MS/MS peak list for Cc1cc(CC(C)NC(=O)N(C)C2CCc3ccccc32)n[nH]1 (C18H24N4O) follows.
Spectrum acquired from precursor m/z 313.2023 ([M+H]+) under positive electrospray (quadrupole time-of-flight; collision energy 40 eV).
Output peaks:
|mz|Abund|annotation|
|:---|:---|:---|
|123.0923|100|C7H11N2+|
|117.0707|58|C9H9+|
|166.0983|19|C8H12N3O+|
|95.0610|12|C5H7N2+|
|115.0551|7|C9H7+|
|140.1193|7|C7H14N3+|
|91.0546|3|C7H7+|
Ion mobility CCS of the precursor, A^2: 175.2
